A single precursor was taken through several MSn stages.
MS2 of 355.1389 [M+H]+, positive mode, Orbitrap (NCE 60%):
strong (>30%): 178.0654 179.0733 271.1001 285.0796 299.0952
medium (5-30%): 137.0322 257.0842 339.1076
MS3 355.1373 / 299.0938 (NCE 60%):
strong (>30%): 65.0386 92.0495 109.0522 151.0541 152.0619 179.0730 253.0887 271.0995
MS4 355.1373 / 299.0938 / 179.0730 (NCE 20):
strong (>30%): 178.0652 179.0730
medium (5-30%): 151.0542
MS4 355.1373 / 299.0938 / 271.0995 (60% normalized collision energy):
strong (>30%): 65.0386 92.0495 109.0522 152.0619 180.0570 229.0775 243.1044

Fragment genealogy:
C16H18F3N4O2+, minus CH6F2 gives C15H12FN4O2+, minus C7H4O2 gives C8H8FN4+
C16H18F3N4O2+, minus CH6F2 gives C15H12FN4O2+, minus CO gives C14H12FN4O+
{"formula": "C16H17F3N4O2", "smiles": "c1(C(F)(F)F)cnc(Nc2ccc(OC)c(OC)c2)nc1NC1CC1"}
